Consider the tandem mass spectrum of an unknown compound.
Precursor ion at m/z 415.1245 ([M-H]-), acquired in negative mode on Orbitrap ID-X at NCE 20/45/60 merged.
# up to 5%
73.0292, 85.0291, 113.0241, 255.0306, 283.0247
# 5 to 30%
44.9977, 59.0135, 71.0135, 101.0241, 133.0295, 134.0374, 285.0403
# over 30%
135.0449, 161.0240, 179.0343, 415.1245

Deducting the [M-H]- adduct from the precursor gives 415.1245 + 1.0073 = 416.1318 Da.
Within 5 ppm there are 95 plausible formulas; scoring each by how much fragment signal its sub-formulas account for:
C18H24O11 -0.2 ppm, 95%
C12H17FN10O6 +0.3 ppm, 97%
C11H23F2N8O3PS -0.4 ppm, 96%
C19H23ClF2N2O4 +0.8 ppm, 96%
C10H19F3N10O3S +0.8 ppm, 96%
Parsimony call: C18H24O11 (-0.2 ppm, RDBE 7) beats C12H17FN10O6, which covers the fragments equally but needs more heteroatom kinds.
Peak-by-peak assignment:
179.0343 C9H7O4-, loss of C9H16O7; caffeate
161.0240 C9H5O3-, loss of C9H18O8
135.0449 C8H7O2-, loss of C10H16O9
133.0295 C8H5O2-, loss of C10H18O9
59.0135 C2H3O2-, loss of C16H20O9; acetate or sugar cross-ring ion
Putative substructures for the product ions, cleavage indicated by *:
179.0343 *OC(=O)C=Cc1ccc(O)c(O)c1
161.0240 *C(=O)C=Cc1ccc(O)c(O)c1
135.0449 *C=Cc1ccc(O)c(O)c1
133.0295 *C=Cc1ccc(O)c(O)c1
Output: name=Regaloside C; formula=C18H24O11; smiles=O=C(C=Cc1ccc(O)c(O)c1)OCC(O)COC1OC(CO)C(O)C(O)C1O
